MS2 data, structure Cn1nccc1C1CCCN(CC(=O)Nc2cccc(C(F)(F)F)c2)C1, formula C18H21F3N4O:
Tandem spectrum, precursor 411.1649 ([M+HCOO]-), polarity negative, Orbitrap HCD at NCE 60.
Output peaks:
high (> 30 %): m/z 160.0373 [C7H5F3N-] 217.0587
mid (5–30 %): m/z 229.0587
low (≤ 5 %): m/z 44.9977 135.0923 [C8H11N2-] 200.0323 365.1591 [C18H20F3N4O-]
